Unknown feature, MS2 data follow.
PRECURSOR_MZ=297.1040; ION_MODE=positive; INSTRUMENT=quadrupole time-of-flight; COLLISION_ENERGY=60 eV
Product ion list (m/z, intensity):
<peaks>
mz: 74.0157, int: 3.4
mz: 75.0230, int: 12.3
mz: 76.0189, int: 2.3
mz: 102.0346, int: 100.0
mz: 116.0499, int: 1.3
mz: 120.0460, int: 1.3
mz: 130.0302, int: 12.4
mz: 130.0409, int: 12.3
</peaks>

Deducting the [M+H]+ adduct from the precursor gives 297.1040 - 1.0073 = 296.0967 Da.
formula_candidates=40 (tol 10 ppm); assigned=C17H13FN2O2; error=+2.1 ppm; rdbe=12
Going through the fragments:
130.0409 C9H6O+, loss of C8H8FN2O
75.0230 C6H3+, loss of C11H11FN2O2
Putative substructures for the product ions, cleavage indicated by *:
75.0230 *c1cccc(*)c1
In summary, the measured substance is CC1CN(C(=O)c2cccc(C#N)c2)c2ccc(F)cc2O1, of composition C17H13FN2O2.
